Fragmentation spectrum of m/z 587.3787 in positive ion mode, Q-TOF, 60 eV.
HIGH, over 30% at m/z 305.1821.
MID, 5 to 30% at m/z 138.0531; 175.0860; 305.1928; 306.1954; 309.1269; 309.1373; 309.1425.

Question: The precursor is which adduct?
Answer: [2M+Na]+
Question: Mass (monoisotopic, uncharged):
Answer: 282.1943
Question: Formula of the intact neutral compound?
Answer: C15H26N2O3
Question: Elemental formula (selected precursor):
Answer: C30H52N4NaO6+
Question: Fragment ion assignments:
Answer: 175.0860 C10H11N2O+, 138.0531 C5H9NNaO2+
Question: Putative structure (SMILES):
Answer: CC(C)CN1CC(C(=O)N2CCCC(O)C2C)CC1=O
